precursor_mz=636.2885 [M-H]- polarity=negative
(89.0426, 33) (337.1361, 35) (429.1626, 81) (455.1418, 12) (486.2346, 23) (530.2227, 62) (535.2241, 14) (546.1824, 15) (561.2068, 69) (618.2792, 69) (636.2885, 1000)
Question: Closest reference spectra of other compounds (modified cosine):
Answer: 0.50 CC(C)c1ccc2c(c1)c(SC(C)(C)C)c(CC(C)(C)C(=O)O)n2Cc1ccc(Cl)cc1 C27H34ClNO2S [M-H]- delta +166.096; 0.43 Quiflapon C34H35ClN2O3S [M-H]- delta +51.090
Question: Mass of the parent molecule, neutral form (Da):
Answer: 637.2974
Question: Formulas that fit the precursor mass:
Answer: C29H55Cl2F2NO3S2 (-1.7 ppm), C28H41F2N9O4S (-2.0 ppm), C27H49Cl2N7O4S (+2.2 ppm), C38H43N3O4S (-2.6 ppm), C23H44F5N9O2S2 (-3.4 ppm); 264 CHNOPSFCl formulas within 5 ppm
Question: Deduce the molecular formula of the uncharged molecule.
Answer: C38H43N3O4S
Question: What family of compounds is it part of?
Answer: Phenylpyridines
Question: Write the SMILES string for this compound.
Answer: CCOc1ccc(-c2ccc(Cn3c(CC(C)(C)C(=O)O)c(SC(C)(C)C)c4cc(OCc5ccc(C)cn5)ccc43)cc2)cn1
Question: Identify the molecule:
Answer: Fiboflapon
Question: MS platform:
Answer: Orbitrap ID-X
Question: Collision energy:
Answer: 20% (normalized)
